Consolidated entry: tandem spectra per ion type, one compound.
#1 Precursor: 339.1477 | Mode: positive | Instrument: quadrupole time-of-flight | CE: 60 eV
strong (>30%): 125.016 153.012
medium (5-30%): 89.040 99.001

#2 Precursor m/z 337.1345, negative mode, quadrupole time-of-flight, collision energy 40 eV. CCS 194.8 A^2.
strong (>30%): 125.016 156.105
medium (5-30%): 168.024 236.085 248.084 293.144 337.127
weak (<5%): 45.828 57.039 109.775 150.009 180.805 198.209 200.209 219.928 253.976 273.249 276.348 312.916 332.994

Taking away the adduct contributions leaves 338.1404 from 339.1477 as [M+H]+; 338.1418 from 337.1345 as [M-H]-.
Formula: C17H23ClN2O3
Fragments: from the [M+H]+ precursor, 153.012 C8H6ClO+, 125.016 C7H6Cl+, 89.040 C7H5+
Smiles: CCN(CC(=O)O)C1CCN(C(=O)c2ccc(Cl)c(C)c2)CC1
Name: 2-{[1-(4-chloro-3-methylbenzoyl)piperidin-4-yl](ethyl)amino}acetic acid
